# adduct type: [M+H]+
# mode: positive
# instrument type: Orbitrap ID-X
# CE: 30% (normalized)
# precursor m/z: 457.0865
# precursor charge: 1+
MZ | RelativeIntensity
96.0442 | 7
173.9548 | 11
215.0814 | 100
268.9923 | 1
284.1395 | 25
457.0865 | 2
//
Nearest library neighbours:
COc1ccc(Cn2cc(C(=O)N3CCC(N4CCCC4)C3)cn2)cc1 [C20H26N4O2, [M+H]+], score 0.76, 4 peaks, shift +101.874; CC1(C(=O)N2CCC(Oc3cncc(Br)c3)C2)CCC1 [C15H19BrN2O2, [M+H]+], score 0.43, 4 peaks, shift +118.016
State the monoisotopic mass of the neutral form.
456.0797
Assigned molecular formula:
C21H21BrN4O3
Determine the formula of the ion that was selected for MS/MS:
C21H22BrN4O3+
Peak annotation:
284.1395 C16H18N3O2+; 215.0814 C12H11N2O2+; 173.9548 C5H5BrNO+
Resolved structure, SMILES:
COc1cccc(-c2cc(C(=O)N3CCC(Oc4ncccc4Br)C3)n(C)n2)c1
